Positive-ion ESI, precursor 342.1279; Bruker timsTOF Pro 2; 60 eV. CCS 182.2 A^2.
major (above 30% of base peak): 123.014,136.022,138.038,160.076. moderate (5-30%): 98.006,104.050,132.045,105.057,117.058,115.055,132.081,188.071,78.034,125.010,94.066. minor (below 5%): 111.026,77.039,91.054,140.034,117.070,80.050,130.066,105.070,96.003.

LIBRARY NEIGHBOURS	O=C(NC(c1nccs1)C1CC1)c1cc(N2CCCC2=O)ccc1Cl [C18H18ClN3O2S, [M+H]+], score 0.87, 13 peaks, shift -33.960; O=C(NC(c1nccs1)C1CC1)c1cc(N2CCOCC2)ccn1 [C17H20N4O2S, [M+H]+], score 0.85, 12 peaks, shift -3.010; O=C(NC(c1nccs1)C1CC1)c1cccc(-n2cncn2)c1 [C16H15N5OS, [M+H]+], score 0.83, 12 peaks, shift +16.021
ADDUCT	[M+H]+
CANDIDATE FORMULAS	C18H19N3O2S (+2.4 ppm), C17H21ClFNO3 (+3.6 ppm), C9H18F2N7O3P (+8.6 ppm); 66 CHNOPSFCl formulas within 10 ppm
FORMULA	C18H19N3O2S
PRECURSOR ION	C18H20N3O2S+
SMILES	O=C(NC(c1nccs1)C1CC1)c1cccc(N2CCCC2=O)c1
